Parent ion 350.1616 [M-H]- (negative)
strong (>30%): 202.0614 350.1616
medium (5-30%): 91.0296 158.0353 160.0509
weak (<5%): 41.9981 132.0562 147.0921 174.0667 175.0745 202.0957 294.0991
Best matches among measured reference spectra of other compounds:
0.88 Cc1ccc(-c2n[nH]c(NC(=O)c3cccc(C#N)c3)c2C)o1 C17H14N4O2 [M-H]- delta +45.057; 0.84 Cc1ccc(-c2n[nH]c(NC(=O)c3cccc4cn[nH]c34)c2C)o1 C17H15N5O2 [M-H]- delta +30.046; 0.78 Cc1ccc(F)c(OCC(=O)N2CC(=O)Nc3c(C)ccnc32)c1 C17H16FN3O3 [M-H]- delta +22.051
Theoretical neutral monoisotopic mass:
351.1695
Candidate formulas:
C16H25ClF3N3 (-0.1 ppm), C19H21N5O2 (-1.8 ppm), C12H26F4N3O2P (-2.8 ppm); 20 CHNOPSFCl formulas within 5 ppm
Proposed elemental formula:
C19H21N5O2
Fragment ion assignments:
202.0614 C10H8N3O2-, 174.0667 C9H8N3O-, 160.0509 C8H6N3O-, 158.0353 C8H4N3O-, 147.0921 C9H11N2-, 91.0296 C5H3N2-
Do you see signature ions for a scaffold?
41.9981 = cyanate
What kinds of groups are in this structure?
amide, pyridine, furan, pyrazole
Can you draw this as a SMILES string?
Cc1ccc(-c2[nH]nc(NC(=O)c3ccc(NCC4CC4)nc3)c2C)o1
Which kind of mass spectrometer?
Orbitrap ID-X
Energy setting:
merged NCE 20/45/60
